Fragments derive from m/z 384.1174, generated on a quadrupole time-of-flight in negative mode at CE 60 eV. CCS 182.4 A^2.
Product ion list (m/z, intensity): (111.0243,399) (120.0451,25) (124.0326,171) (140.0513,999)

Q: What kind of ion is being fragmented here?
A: [M+HCOO]-
Q: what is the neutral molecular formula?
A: C16H16F3N3O2
Q: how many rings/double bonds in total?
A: 9
Q: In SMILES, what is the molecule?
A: Cc1ccncc1CNC(=O)NCc1c(F)cccc1OC(F)F
Q: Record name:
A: 1-{[2-(difluoromethoxy)-6-fluorophenyl]methyl}-3-[(4-methylpyridin-3-yl)methyl]urea
